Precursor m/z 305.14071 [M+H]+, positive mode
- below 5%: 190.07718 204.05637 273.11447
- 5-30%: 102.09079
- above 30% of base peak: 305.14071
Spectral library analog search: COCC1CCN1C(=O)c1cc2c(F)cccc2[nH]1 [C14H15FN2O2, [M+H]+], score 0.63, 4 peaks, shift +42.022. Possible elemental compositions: C15H17FN4O2 (-0.4 ppm), C12H21ClF4N2 (+1.6 ppm), C8H17FN10S (-2.7 ppm), C18H16N4O (+3.4 ppm); 19 CHNOPSFCl formulas within 5 ppm. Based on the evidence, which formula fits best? C15H17FN4O2. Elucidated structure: COCCN1CCN(c2ncnc3cccc(F)c23)CC1=O. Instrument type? Orbitrap ID-X. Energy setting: 20% (normalized).
